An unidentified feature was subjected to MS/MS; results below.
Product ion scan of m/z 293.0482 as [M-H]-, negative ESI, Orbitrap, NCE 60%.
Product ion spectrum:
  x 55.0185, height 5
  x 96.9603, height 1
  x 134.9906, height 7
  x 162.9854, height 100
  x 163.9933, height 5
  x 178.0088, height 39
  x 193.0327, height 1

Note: [M-H]- assumed; M = 293.0482 + 1.0073 = 294.0555 Da.
formula_candidates=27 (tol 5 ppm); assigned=C14H14O5S; error=-2.4 ppm; rdbe=8
Main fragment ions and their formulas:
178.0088 C9H6O2S-, loss of C5H7O3
55.0185 C3H3O-, loss of C11H10O4S
Class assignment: 1-benzothiophenes
Result: MSA-2 | C14H14O5S | COc1cc2cc(C(=O)CCC(=O)O)sc2cc1OC
